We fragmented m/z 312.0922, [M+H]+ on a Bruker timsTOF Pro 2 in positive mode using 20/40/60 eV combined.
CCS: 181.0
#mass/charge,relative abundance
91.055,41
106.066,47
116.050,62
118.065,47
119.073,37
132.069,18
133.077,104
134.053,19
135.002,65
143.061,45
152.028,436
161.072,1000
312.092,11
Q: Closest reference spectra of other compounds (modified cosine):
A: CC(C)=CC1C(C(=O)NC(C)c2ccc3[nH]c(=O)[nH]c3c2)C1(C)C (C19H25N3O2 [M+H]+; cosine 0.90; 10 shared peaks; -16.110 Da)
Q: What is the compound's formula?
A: C15H13N5OS
Q: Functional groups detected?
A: benzene ring; thiophene; imidazole; pyrimidine
Q: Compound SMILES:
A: CC(Nc1ncnc2sccc12)c1ccc2[nH]c(=O)[nH]c2c1
Q: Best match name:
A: 5-[1-({thieno[2,3-d]pyrimidin-4-yl}amino)ethyl]-2,3-dihydro-1H-1,3-benzodiazol-2-one
